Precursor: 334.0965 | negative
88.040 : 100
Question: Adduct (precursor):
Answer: [M-H]-
Question: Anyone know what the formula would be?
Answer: C16H18ClN3O3
Question: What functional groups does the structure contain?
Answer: carboxylic acid, amide, benzene ring, pyrazole, aryl chloride
Question: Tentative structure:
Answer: Cc1nn(-c2ccc(Cl)cc2)c(C)c1CC(=O)NC(C)C(=O)O
Question: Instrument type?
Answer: Bruker timsTOF Pro 2
Question: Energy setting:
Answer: 40 eV
Question: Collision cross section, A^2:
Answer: 182.4
